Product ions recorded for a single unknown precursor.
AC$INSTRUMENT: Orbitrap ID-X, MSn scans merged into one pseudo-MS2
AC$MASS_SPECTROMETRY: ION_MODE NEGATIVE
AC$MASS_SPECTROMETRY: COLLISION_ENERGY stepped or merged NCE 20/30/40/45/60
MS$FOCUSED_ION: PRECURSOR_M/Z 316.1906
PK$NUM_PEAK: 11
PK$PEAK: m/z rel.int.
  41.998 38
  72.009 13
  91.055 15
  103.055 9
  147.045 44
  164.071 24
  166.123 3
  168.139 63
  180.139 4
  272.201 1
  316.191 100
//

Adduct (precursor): [M-H]-. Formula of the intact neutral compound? C19H27NO3. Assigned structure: CC(C)C1CCC(C(=O)NC(Cc2ccccc2)C(=O)O)CC1. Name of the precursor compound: nateglinide.
